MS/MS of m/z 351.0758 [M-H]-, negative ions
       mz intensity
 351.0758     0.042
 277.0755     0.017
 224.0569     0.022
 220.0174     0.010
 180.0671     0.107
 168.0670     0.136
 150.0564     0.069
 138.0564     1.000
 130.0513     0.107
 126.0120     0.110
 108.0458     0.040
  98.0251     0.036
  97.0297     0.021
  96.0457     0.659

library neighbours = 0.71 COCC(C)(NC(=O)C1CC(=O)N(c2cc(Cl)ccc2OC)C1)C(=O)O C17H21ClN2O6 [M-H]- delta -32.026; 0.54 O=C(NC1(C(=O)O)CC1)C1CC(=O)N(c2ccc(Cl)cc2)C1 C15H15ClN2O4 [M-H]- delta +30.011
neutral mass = 352.0826
formula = C16H17ClN2O5
smiles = O=C(NC1(C(=O)O)CCOC1)C1CC(=O)N(c2ccccc2Cl)C1
instrument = Orbitrap ID-X
collision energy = NCE 30
